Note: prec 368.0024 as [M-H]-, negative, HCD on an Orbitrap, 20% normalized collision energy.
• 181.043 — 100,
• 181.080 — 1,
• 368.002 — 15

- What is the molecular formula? C15H13Cl2N3O2S
- Composition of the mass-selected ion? C15H12Cl2N3O2S-
- Putative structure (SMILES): O=C(Cc1csc(NC(=O)C2CC2)n1)Nc1ccc(Cl)c(Cl)c1
- What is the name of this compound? N-(4-{[(3,4-dichlorophenyl)carbamoyl]methyl}-1,3-thiazol-2-yl)cyclopropanecarboxamide
